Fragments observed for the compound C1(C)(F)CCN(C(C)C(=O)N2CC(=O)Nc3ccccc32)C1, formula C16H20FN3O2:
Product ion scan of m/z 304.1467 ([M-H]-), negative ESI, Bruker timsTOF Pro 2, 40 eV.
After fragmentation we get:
"mass/charge","rel. int.","label"
"117.0452","0.28","C7H5N2-"
"132.0327","0.09","C7H4N2O-"
"133.0410","0.30","C7H5N2O-"
"145.0415","0.60",""
"146.0483","0.94","C8H6N2O-"
"147.0563","0.33","C8H7N2O-"
"174.0430","0.15","C9H6N2O2-"
"175.0512","0.08","C9H7N2O2-"
"256.1446","0.17","C15H18N3O-"
"282.1248","0.17",""
"284.1403","1.00","C16H18N3O2-"
"304.1464","0.32","C16H19FN3O2-"
CCS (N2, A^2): 167.7
